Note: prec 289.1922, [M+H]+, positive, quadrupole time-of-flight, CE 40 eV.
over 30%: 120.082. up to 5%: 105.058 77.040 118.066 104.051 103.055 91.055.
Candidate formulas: C17H24N2O2 (+4.0 ppm), C12H24F4N2O (+8.5 ppm), C12H22F2N6 (-8.6 ppm), C10H21FN8O (+9.3 ppm), C22H24 (-10.0 ppm); 13 CHNOPSFCl formulas within 10 ppm
Molecular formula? C17H24N2O2
Degree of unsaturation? 7
Assigned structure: C=CCOC1CCN(C(=O)CN(C)c2ccccc2)CC1
